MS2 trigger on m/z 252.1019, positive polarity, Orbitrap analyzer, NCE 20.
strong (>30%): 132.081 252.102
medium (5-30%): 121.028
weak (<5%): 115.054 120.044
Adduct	[M+H]+
Neutral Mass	251.0946
Formula	C16H13NO2
Fragments	132.081 C9H10N+, 121.028 C7H5O2+, 115.054 C9H7+
Smiles	Oc1ccccc1C1=NC2c3ccccc3CC2O1
